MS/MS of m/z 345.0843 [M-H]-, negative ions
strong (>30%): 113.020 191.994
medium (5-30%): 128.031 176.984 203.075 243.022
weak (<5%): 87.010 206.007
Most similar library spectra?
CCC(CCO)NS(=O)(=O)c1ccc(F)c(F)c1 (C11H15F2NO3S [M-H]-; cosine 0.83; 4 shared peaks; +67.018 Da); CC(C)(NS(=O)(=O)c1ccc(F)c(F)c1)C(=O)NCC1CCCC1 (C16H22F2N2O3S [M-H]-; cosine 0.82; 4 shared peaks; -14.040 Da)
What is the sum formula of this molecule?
C13H16F2N4O3S
PRECURSOR_FORMULA:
C13H15F2N4O3S-
Give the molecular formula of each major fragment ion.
191.994 C6H4F2NO2S-, 176.984 C6H3F2O2S-
Which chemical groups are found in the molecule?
alcohol; sulfonamide; benzene ring; aryl fluoride
Structure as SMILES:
CCC(O)Cn1cc(CNS(=O)(=O)c2ccc(F)c(F)c2)nn1
Instrument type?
Bruker timsTOF Pro 2
Which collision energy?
40 eV
Collision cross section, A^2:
184.7
